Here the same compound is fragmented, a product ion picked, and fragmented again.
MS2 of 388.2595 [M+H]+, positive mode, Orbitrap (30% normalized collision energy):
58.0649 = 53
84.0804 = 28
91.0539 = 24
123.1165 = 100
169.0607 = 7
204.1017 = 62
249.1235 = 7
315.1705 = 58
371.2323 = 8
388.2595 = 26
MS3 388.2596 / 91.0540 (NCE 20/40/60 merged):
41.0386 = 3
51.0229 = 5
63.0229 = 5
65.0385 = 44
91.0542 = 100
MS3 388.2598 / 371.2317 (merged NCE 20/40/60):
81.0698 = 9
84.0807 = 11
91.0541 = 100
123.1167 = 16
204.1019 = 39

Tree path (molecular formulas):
C22H34N3O3+, minus C15H27N3O3 gives C7H7+
C22H34N3O3+, minus H3N gives C22H31N2O3+
Formula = C22H33N3O3
Smiles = CC1OCC(=O)N(Cc2ccccc2)C1C(=O)NC1CC(C)(C)NC(C)(C)C1
